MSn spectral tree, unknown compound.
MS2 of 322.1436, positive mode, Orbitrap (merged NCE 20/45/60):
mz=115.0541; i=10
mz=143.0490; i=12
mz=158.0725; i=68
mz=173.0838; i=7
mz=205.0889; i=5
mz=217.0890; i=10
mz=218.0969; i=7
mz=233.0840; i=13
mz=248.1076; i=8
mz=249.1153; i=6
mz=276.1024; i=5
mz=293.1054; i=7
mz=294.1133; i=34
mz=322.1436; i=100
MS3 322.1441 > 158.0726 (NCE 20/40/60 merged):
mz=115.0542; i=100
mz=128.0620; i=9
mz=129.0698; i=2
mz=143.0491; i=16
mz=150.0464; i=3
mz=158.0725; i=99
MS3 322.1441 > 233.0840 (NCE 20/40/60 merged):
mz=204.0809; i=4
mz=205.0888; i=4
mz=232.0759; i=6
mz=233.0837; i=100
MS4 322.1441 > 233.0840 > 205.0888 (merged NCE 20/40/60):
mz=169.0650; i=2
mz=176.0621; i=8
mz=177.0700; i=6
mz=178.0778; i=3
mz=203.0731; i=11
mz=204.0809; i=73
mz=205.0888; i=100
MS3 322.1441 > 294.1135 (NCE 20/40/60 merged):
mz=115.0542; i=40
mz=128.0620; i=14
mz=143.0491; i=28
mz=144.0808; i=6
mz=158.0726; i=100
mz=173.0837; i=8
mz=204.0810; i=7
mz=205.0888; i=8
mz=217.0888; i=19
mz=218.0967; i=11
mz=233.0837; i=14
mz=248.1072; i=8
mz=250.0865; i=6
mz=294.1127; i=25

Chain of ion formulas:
C20H20NO3+ -(C9H10NO2)-> C11H10O+
C20H20NO3+ -(C4H9O2)-> C16H11NO+ -(CO)-> C15H11N+
C20H20NO3+ -(C2H4)-> C18H16NO3+
{"adduct": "[M+H]+", "formula": "C20H19NO3", "smiles": "CCOC(=O)c1cccc(Nc2cc(OC)cc3ccccc23)c1", "name": "CDC25B-IN-1"}
